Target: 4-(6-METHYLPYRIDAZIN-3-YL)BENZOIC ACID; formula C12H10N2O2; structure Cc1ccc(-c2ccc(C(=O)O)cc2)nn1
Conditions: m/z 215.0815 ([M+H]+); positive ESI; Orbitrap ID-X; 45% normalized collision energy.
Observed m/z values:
215.0814 100 C12H11N2O2+
169.0759 80 C11H9N2+
170.0839 29 C11H10N2+
144.0807 25
156.0680 23 C10H8N2+
171.0916 21 C11H11N2+
68.0493 13
130.0650 13
155.0601 8 C10H7N2+
197.0708 8 C12H9N2O+
65.0385 7
143.0729 7
115.0541 7
95.0490 6 C6H7O+
145.0646 6
117.0698 5
103.0541 5
154.0650 5 C11H8N+
128.0619 5
128.0495 4
